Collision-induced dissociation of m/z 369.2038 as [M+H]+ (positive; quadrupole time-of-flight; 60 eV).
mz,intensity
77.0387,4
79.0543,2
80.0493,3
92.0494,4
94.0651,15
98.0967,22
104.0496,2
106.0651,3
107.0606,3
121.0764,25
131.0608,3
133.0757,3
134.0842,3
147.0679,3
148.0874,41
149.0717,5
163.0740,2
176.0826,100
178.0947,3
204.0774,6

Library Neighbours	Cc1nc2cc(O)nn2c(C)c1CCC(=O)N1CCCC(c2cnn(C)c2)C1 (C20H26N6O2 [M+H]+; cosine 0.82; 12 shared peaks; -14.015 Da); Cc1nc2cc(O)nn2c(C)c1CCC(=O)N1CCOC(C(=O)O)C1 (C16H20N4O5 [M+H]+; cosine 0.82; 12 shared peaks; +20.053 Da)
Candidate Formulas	C19H24N6O2 (+1.2 ppm), C14H30FN4O4P (-6.4 ppm), C12H29N6O5P (+7.7 ppm), C16H34ClN2O3P (-8.2 ppm), C18H31F3O2S (-8.6 ppm); 54 CHNOPSFCl formulas within 10 ppm
Formula	C19H24N6O2
Fragments	176.0826 C9H10N3O+; 148.0874 C8H10N3+; 121.0764 C7H9N2+
Smiles	Cc1nc2cc(=O)[nH]n2c(C)c1CC(=O)N1CCC(Cn2cccn2)CC1
